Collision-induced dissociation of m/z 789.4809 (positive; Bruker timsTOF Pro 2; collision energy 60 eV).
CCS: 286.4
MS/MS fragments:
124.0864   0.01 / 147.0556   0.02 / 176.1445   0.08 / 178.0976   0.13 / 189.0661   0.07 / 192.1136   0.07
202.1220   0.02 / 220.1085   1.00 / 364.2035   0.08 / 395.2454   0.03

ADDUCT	[2M+H]+
FORMULA	C23H30N4O2
GROUPS	amide, lactam, benzene ring, piperidine, pyrazole
SMILES	CN1C(=O)CCC(C(=O)N2CCC(Cc3ccccc3)CC2)C1c1cnn(C)c1
